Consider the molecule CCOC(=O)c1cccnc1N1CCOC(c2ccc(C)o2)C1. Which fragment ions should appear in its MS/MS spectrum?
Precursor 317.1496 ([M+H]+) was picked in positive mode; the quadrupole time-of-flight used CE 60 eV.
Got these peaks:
198.0784	21
197.0714	36
185.0695	14
183.0560	84
181.0769	15
170.0608	44
169.0767	41
157.0756	23
156.0448	16
155.0611	100
154.0536	14
147.0561	100
143.0732	16
128.0500	17
121.0413	16
119.0612	36
106.0294	35
95.0498	14
92.0500	31
78.0341	90
CCS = 171.8
